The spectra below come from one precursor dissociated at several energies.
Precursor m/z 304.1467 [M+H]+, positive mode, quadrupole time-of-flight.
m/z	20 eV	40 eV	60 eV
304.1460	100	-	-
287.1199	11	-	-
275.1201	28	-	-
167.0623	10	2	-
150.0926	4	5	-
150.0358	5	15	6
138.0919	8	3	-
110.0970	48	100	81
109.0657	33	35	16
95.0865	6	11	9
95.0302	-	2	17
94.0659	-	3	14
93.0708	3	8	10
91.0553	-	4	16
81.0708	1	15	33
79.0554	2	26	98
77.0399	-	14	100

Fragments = 287.1199 C16H16FN2O2+; 275.1201 C15H16FN2O2+; 150.0358 C8H5FNO+; 110.0970 C7H12N+; 95.0865 C7H11+; 81.0708 C6H9+
Formula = C16H18FN3O2
Smiles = O=C(NCc1noc2ccc(F)cc12)C1NCC12CCCC2
Name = N-[(5-fluoro-1,2-benzoxazol-3-yl)methyl]-2-azaspiro[3.4]octane-1-carboxamide
